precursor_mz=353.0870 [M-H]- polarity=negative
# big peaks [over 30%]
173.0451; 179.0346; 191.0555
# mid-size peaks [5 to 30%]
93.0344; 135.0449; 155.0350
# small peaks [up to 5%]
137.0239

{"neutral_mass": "354.0951", "candidate_formulas": "C14H20F2O6S (-1.7 ppm), C16H18O9 (-2.3 ppm), C13H18N6O2S2 (+2.9 ppm), C10H14ClF3N8O (+3.3 ppm), C14H17F3O7 (+4.6 ppm); 56 CHNOPSFCl formulas within 5 ppm", "formula": "C16H18O9", "fragments": "191.0555 C7H11O6-, 179.0346 C9H7O4-, 173.0451 C7H9O5-, 155.0350 C7H7O4-, 137.0239 C7H5O3-, 135.0449 C8H7O2-, 93.0344 C6H5O-", "name": "Cryptochlorogenic acid", "smiles": "C(=CC(=O)OC1C(O)CC(O)(C(=O)O)CC1O)c1ccc(O)c(O)c1", "instrument": "Orbitrap ID-X", "collision_energy": "NCE 30%"}
